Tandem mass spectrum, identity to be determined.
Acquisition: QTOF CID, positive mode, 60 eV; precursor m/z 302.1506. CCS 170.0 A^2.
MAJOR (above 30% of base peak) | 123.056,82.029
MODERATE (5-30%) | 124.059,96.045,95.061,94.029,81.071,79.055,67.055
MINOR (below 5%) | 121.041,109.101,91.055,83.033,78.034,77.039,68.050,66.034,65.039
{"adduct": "[M+H]+", "precursor_ion": "C16H20N3O3+", "formula": "C16H19N3O3", "smiles": "O=C(Cn1c(=O)oc2cccnc21)NCCC1=CCCCC1"}
